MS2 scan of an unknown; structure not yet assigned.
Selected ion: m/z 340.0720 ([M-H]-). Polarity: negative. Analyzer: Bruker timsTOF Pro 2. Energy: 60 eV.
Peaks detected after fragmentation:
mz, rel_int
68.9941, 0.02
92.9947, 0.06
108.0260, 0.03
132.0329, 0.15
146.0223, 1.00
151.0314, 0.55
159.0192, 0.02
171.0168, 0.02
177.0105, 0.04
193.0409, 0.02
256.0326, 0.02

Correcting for [M-H]-, the parent compound comes out at 340.0720 + 1.0073 = 341.0793 Da.
Formula: C15H11F4N3O2, +1.6 ppm, RDBE 10 (one of 91 candidates at 10 ppm).
Key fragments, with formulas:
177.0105 C8H2FN2O2-, loss of C7H8F3N
151.0314 C7H4FN2O-, loss of C8H6F3NO
146.0223 C6H3F3N-, loss of C9H7FN2O2
132.0329 C7H4N2O-, loss of C8H6F4NO
For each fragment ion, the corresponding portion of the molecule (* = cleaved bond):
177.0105 *C(=O)Nc1ccc(F)c(NC(*)=O)c1
146.0223 *c1cccnc1C(F)(F)F
Our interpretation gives N-(5-acetamido-2-fluorophenyl)-2-(trifluoromethyl)pyridine-3-carboxamide (C15H11F4N3O2): CC(=O)Nc1ccc(F)c(NC(=O)c2cccnc2C(F)(F)F)c1
